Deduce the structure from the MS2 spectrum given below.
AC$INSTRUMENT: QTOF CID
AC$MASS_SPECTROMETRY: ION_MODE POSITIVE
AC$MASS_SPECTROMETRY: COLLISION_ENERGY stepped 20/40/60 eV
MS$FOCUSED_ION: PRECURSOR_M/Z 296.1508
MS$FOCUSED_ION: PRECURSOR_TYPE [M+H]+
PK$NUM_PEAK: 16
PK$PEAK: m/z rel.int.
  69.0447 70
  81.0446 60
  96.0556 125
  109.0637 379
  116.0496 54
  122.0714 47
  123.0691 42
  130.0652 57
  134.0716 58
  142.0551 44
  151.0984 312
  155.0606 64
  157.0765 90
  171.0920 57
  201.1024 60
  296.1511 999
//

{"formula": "C16H17N5O", "groups": "tertiary amine; aniline nitrogen; nitrile; benzene ring; morpholine; pyrimidine", "smiles": "C(c1nccc(N)n1)N1CCOC(c2cccc(C#N)c2)C1", "name": "3-{4-[(4-aminopyrimidin-2-yl)methyl]morpholin-2-yl}benzonitrile"}
